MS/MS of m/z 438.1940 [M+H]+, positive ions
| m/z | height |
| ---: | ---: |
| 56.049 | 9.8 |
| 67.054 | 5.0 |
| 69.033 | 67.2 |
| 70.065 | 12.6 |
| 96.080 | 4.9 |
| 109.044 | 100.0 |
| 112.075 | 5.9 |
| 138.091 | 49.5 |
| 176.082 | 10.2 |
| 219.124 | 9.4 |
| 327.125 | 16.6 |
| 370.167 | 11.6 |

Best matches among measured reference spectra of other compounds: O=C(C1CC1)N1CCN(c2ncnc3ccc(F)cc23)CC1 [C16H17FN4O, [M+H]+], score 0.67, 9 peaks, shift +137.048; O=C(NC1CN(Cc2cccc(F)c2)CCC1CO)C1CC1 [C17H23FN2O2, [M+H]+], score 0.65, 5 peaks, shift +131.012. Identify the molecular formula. C23H24FN5O3. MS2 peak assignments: 138.091 C8H12NO+; 109.044 C7H6F+; 69.033 C4H5O+. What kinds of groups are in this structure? amide, benzene ring, pyridine, piperazine, pyrimidine, aryl fluoride. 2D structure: N1(c2ccnc3c2c(=O)n(Cc2ccccc2F)c(=O)n3C)CCN(C(=O)C2CC2)CC1. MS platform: Orbitrap ID-X. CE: NCE 60.
